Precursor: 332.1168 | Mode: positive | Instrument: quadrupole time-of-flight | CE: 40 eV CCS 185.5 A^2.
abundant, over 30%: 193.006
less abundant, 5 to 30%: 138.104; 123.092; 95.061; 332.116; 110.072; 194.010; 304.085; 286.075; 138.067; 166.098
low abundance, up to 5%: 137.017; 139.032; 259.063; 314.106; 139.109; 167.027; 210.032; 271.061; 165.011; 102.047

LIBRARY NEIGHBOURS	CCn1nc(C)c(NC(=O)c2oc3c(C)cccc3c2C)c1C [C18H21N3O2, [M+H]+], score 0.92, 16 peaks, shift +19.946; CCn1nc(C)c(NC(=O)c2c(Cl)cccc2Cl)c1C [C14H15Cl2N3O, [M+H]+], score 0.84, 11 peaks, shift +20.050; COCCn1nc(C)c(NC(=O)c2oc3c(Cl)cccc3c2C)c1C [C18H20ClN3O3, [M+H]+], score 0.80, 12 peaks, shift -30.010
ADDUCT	[M+H]+
CANDIDATE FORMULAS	C17H18ClN3O2 (+2.3 ppm), C11H23Cl2N3O4 (+8.9 ppm), C12H20F3NO4S (+9.1 ppm); 60 CHNOPSFCl formulas within 10 ppm
FORMULA	C17H18ClN3O2
PRECURSOR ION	C17H19ClN3O2+
FRAGMENTS	193.006 C10H6ClO2+, 138.104 C7H12N3+, 123.092 C7H11N2+, 110.072 C5H8N3+, 95.061 C5H7N2+
GROUPS	amide, benzene ring, furan, pyrazole, aryl chloride
SMILES	CCn1nc(C)c(NC(=O)c2oc3c(Cl)cccc3c2C)c1C
